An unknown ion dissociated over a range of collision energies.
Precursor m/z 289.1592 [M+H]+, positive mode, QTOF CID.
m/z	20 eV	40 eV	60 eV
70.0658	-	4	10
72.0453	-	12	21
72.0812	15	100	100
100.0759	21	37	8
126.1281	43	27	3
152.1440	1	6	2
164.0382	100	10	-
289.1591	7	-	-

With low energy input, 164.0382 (C5H10NO3S+) is the prominent product ion; with high energy input, 72.0812 (C4H10N+) is.
Question: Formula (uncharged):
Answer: C13H24N2O3S
Question: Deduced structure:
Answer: CC(C(=O)N(C)C)S(=O)(=O)N1CCC(CC2CC2)C1
